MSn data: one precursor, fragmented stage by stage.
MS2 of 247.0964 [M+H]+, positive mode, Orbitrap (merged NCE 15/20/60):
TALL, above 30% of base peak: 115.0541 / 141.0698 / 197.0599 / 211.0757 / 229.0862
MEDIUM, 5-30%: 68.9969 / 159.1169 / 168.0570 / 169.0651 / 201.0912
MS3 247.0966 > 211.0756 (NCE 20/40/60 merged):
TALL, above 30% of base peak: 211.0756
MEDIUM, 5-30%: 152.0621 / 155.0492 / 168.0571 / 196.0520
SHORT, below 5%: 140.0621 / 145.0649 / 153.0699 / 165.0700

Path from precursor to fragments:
C14H15O4+ -(H4O2)-> C14H11O2+
Best-fit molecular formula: C14H14O4. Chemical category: Phenylpropanoids and polyketides > Kavalactones. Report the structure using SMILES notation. COC1=CC(=O)OC(C=Cc2ccccc2)C1O.
